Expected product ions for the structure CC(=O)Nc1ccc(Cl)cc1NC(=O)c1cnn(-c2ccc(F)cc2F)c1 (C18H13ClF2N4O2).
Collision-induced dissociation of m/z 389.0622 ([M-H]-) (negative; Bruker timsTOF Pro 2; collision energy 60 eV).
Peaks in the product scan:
```
88.019 <28> = C6H2N-
108.025 <46>
128.032 <251>
129.045 <27> = C8H5N2-
131.025 <131> = C7H3N2O-
139.031 <139> = C9H3N2-
141.022 <103>
152.031 <39>
159.037 <999> = C9H4FN2-
165.023 <45>
167.002 <226> = C7H4ClN2O-
189.009 <34>
191.002 <41> = C9H4ClN2O-
```
